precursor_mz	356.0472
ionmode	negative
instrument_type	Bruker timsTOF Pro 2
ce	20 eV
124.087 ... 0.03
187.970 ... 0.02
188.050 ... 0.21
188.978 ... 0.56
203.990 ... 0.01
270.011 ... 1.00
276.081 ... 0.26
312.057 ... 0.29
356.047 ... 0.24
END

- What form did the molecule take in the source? [M-H]-
- what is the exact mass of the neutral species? 357.0550
- Which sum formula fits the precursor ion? C14H15ClN3O4S-
- For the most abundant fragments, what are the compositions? 312.057 C13H15ClN3O2S-; 276.081 C13H14N3O2S-; 270.011 C10H9ClN3O2S-; 188.978 C7H6ClO2S-; 188.050 C6H10N3O2S-
- m/z 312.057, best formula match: C13H15ClN3O2S-
- Which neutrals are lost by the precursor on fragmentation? CO2 (carbon dioxide) to 312.057
- Provide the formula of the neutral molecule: C14H16ClN3O4S
- Rings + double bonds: 8
- Which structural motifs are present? carboxylic acid, aniline nitrogen, sulfonamide, benzene ring, pyrazole, aryl chloride
- What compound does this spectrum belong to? 3-chloro-2-methyl-5-{[1-(propan-2-yl)-1H-pyrazol-3-yl]sulfamoyl}benzoic acid
- What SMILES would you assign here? Cc1c(Cl)cc(S(=O)(=O)Nc2ccn(C(C)C)n2)cc1C(=O)O
